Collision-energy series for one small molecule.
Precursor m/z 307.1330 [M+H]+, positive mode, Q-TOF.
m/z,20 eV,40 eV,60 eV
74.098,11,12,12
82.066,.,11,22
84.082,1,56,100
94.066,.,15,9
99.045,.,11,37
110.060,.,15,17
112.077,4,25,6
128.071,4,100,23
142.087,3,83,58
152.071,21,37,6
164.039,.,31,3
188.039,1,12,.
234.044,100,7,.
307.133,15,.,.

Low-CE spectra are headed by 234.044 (C8H12NO5S+); high-CE spectra are headed by 84.082 (C5H10N+).
FRAGMENTS: 234.044 C8H12NO5S+; 188.039 C7H10NO3S+; 164.039 C5H10NO3S+; 152.071 C8H10NO2+; 142.087 C7H12NO2+; 128.071 C6H10NO2+; 112.077 C6H10NO+; 110.060 C6H8NO+
FORMULA: C12H22N2O5S
NAME: 1-[2-(diethylsulfamoyl)acetyl]piperidine-3-carboxylic acid
SMILES: CCN(CC)S(=O)(=O)CC(=O)N1CCCC(C(=O)O)C1
